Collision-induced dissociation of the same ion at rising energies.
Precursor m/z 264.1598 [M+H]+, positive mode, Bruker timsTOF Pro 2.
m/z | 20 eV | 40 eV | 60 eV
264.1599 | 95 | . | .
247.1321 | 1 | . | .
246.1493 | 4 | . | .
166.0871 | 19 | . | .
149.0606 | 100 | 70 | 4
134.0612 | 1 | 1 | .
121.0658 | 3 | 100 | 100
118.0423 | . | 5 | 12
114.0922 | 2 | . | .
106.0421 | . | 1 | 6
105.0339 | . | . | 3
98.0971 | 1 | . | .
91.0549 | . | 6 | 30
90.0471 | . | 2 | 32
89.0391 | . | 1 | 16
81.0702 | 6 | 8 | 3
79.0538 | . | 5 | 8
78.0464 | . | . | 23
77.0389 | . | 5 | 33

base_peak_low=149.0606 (C9H9O2+); base_peak_high=121.0658 (C8H9O+)
Peak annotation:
166.0871 C9H12NO2+, 149.0606 C9H9O2+, 121.0658 C8H9O+, 118.0423 C8H6O+, 91.0549 C7H7+, 90.0471 C7H6+, 89.0391 C7H5+, 78.0464 C6H6+
What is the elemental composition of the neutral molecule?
C15H21NO3
Connectivity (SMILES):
COC(=O)c1ccc(CNC2CCCC2CO)cc1
